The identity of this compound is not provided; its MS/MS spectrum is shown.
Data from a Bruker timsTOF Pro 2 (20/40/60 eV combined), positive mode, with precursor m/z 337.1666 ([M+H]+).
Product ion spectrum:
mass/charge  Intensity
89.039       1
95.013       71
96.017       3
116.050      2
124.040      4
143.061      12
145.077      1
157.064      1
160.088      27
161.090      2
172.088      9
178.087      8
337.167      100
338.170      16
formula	C19H20N4O2
smiles	Cc1ccc2ncnc(NC3CCN(C(=O)c4ccco4)CC3)c2c1
